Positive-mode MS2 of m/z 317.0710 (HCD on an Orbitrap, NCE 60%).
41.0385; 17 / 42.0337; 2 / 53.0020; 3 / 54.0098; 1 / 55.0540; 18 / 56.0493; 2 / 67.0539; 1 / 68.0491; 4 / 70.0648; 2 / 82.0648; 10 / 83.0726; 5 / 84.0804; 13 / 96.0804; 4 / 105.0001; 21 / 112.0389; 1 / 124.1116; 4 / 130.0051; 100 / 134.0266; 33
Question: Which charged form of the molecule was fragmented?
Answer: [M+H]+
Question: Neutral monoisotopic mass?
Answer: 316.0648
Question: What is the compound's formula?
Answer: C13H17ClN2O3S
Question: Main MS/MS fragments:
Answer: 134.0266 C4H8NO2S+; 130.0051 C5H5ClNO+; 105.0001 C3H5O2S+; 55.0540 C4H7+; 41.0385 C3H5+
Question: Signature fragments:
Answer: 84.0804 = tetrahydropyridinium (piperidine type)
Question: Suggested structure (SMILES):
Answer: O=S(=O)(C1CC1)N1CCC(Oc2ccncc2Cl)CC1
